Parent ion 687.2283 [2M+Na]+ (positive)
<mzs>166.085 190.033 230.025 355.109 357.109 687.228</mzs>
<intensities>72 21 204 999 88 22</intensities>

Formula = C17H20N2O3S
Fragments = 355.109 C17H20N2NaO3S+, 166.085 C7H13NNaO2+
Smiles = O=C(CCc1nc2ccccc2s1)NC1(C(=O)O)CCCCC1
Instrument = Bruker timsTOF Pro 2
Collision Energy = 20/40/60 eV combined
Ccs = 251.4
